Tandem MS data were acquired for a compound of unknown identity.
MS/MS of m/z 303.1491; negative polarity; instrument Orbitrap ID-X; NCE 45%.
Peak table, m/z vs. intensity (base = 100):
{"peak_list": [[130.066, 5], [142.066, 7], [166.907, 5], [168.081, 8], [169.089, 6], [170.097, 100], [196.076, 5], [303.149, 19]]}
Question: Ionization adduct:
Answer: [M-H]-
Question: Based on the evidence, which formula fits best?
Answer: C20H20N2O
Question: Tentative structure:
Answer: Cc1[nH]c2ccccc2c1C1CCC(=O)N1Cc1ccccc1
